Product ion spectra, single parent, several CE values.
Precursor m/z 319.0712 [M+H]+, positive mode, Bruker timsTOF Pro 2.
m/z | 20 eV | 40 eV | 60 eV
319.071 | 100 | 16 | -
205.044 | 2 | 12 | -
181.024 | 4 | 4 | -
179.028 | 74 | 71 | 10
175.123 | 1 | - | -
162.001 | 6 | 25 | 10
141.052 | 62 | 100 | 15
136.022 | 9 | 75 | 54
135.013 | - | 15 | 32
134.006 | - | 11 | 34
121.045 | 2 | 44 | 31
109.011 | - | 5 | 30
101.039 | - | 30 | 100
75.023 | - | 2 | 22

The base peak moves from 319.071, C16H13F2N2OS+, at the lowest energy to 101.039, C8H5+, at the highest.
Q: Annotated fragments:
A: 205.044 C10H9N2OS+; 179.028 C8H7N2OS+; 162.001 C8H4NOS+; 141.052 C8H7F2+; 136.022 C7H6NS+; 135.013 C7H5NS+; 134.006 C7H4NS+; 121.045 C8H6F+
Q: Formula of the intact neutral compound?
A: C16H12F2N2OS
Q: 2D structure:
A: CC(NC(=O)c1ccc2ncsc2c1)c1c(F)cccc1F
Q: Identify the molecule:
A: N-[1-(2,6-difluorophenyl)ethyl]-1,3-benzothiazole-6-carboxamide
